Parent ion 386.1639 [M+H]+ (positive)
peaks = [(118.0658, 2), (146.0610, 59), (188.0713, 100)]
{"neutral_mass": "385.1557", "formula": "C21H24ClN3O2", "precursor_ion": "C21H25ClN3O2+", "smiles": "CC(=O)N1CCc2cc(C(=O)NCC(c3ccccc3Cl)N(C)C)ccc21", "instrument": "Bruker timsTOF Pro 2", "collision_energy": "40 eV", "ccs": "198.6"}
